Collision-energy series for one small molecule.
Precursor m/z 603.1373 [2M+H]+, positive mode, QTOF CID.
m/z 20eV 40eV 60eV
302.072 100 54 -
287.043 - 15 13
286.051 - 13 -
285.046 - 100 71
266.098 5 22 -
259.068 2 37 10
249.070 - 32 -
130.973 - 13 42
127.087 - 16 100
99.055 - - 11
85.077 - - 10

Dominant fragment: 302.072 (C12H17ClN3O2S+) at low energy, 127.087 (C6H11N2O+) at high energy.
FORMULA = C12H16ClN3O2S
SMILES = NC(=O)N1CCCN(C(=O)Cc2ccc(Cl)s2)CC1
